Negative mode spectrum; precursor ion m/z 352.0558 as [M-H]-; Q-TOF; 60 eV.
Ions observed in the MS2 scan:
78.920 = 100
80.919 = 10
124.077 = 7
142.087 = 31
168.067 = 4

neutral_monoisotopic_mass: 353.0627. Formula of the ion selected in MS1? C16H19BrNO3-. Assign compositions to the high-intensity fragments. 168.067 C8H10NO3-; 142.087 C7H12NO2-; 124.077 C7H10NO-; 78.920 Br-. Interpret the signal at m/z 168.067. C8H10NO3-. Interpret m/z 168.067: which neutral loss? C8H9Br. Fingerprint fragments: 78.920 = bromide. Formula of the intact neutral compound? C16H20BrNO3. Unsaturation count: 7. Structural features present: carboxylic acid; amide; benzene ring; aryl bromide. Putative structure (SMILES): Cc1ccc(CC(=O)NC2CCC(C(=O)O)CC2)cc1Br.
